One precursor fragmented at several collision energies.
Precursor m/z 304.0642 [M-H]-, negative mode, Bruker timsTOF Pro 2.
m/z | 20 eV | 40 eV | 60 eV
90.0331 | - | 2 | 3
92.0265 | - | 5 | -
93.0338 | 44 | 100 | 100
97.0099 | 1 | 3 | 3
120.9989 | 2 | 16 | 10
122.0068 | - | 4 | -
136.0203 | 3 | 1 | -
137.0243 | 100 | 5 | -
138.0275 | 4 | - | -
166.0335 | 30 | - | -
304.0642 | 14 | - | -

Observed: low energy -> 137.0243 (C7H5O3-) base peak; high energy -> 93.0338 (C6H5O-) base peak.
Formula	C15H15NO4S
Smiles	Cc1ccc(C(=O)NCCOc2ccc(C(=O)O)cc2)s1
